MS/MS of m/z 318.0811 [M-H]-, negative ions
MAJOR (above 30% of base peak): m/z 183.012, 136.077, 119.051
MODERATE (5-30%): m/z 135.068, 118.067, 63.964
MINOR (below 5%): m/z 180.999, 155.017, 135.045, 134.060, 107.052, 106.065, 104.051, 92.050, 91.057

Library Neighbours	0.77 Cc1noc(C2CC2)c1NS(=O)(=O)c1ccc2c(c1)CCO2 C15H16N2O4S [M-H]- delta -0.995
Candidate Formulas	C16H17NO4S (+1.7 ppm), C7H16F3N7S2 (+7.2 ppm), C9H17F3N3O4P (-7.8 ppm), C11H15F2N5O2S (-9.6 ppm), C12H19ClN3O3P (+9.8 ppm); 58 CHNOPSFCl formulas within 10 ppm
Formula	C16H17NO4S
Smiles	O=S(=O)(Nc1ccc(CCO)cc1)c1ccc2c(c1)COC2
Instrument	Bruker timsTOF Pro 2
Collision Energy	60 eV
Ccs	178.0
